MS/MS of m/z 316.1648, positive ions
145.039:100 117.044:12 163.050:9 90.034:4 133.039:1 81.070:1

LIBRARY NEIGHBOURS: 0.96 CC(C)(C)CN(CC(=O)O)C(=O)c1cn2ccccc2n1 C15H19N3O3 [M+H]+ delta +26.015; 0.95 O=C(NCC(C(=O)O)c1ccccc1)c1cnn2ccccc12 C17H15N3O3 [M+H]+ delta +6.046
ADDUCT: [M+H]+
FORMULA: C17H21N3O3
PRECURSOR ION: C17H22N3O3+
GROUPS: amide
SMILES: O=C(c1ccc2cccnn12)N1CCOC2(CCOCC2)CC1
INSTRUMENT: Orbitrap ID-X
COLLISION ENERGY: NCE 60
